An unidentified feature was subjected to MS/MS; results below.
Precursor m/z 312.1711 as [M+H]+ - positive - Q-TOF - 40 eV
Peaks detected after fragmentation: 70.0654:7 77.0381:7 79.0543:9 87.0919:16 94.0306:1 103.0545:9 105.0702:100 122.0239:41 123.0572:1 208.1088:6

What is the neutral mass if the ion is [M+H]+? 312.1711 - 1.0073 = 311.1638 Da.
There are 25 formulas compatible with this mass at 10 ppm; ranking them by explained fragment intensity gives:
C18H21N3O2 +1.4 ppm, 100%
C15H22FN3O3 -2.2 ppm, 100%
C13H22ClN7 +4.2 ppm, 100%
C11H18FN9O +6.4 ppm, 100%
No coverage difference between C18H21N3O2 and C13H22ClN7 was observed; formula = C18H21N3O2 (+1.4 ppm, RDBE 10).
Explaining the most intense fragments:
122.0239 C6H4NO2+, loss of C12H18N2
105.0702 C8H9+, loss of C10H13N3O2
103.0545 C8H7+, loss of C10H15N3O2
87.0919 C4H11N2+, loss of C14H11NO2
79.0543 C6H7+, loss of C12H15N3O2
77.0381 C6H5+, loss of C12H17N3O2; phenyl
70.0654 C4H8N+, loss of C14H14N2O2; pyrrolinium (proline/pyrrolidine immonium)
Top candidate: 6-hydroxy-N-[1-(1-phenylethyl)pyrrolidin-3-yl]pyridine-3-carboxamide, C18H21N3O2, SMILES CC(c1ccccc1)N1CCC(NC(=O)c2ccc(O)nc2)C1
